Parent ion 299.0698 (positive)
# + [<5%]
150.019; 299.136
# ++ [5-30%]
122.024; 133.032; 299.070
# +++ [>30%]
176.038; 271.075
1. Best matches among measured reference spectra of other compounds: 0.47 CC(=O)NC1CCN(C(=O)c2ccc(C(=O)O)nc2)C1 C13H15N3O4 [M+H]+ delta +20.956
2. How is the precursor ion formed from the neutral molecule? [M+H]+
3. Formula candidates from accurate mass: C12H14N2O5S (+0.6 ppm), C15H10F4O2 (+2.8 ppm), C9H12F6O4 (-4.9 ppm); 31 CHNOPSFCl formulas within 5 ppm
4. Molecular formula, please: C12H14N2O5S
5. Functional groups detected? carboxylic acid, amide, sulfone, pyridine
6. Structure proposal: O=C(NC1CCCS(=O)(=O)C1)c1ccc(C(=O)O)nc1
7. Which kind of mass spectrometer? Orbitrap ID-X
8. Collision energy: NCE 30
